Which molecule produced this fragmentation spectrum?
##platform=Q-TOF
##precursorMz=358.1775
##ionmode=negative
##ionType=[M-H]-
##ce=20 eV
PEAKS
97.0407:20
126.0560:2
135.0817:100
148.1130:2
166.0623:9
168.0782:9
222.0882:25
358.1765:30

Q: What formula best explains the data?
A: C19H25N3O4
Q: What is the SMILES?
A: c1c(NC(=O)CN(C)C(=O)C(C)Oc2cccc(C(C)C)c2)noc1C
